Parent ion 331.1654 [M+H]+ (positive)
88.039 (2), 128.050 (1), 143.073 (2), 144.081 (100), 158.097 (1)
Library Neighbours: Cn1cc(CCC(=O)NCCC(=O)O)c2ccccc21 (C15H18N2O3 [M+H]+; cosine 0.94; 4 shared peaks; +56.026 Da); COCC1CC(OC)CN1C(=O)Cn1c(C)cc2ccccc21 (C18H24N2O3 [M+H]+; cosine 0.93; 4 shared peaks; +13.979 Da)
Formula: C18H22N2O4
Smiles: Cn1cc(CC(=O)N(CC(=O)O)C2CCOCC2)c2ccccc21
Instrument: Bruker timsTOF Pro 2
Collision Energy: 40 eV
Ccs: 179.2
